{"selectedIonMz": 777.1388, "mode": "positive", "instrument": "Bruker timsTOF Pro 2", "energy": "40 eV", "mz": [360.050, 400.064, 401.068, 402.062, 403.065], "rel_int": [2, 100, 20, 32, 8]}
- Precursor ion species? [2M+Na]+
- Which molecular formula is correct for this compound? C18H14ClF2N3O2
- Give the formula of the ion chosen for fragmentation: C36H28Cl2F4N6NaO4+
